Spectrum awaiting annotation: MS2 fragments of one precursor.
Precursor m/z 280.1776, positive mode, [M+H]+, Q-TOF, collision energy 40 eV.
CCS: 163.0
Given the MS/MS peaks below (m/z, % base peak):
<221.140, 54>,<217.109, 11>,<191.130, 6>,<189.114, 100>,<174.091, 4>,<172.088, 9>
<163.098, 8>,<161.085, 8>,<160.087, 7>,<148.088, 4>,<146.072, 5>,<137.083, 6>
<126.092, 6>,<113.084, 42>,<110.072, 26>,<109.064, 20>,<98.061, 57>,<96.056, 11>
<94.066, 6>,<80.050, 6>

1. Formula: C13H21N5O2
2. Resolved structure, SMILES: c1cnc(CN2CCCC2(COC)C(=O)NC)nc1N
